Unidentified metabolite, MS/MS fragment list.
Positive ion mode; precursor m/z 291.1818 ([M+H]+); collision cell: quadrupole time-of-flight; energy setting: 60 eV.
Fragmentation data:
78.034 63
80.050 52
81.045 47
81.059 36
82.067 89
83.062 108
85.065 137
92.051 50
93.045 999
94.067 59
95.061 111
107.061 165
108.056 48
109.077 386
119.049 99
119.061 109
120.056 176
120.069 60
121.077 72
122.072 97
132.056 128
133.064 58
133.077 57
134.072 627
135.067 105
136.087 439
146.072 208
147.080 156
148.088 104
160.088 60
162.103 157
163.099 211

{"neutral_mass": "290.1743", "precursor_ion": "C15H23N4O2+", "fragments": "163.099 C8H11N4+, 146.072 C8H8N3+, 136.087 C7H10N3+, 134.072 C7H8N3+, 120.056 C6H6N3+, 109.077 C6H9N2+, 107.061 C6H7N2+, 93.045 C5H5N2+", "formula": "C15H22N4O2", "rdbe": "7", "groups": "amide, methoxy, aniline nitrogen, piperazine", "smiles": "COC(C(=O)N1CCN(c2nccnc2C)CC1)C1CC1"}
